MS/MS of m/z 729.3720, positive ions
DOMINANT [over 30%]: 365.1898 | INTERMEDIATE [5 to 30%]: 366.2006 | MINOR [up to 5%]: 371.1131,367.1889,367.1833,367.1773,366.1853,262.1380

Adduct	[2M+H]+
Formula	C19H28N2O3S
Instrument	Bruker timsTOF Pro 2
Collision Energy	20 eV
Ccs	261.4
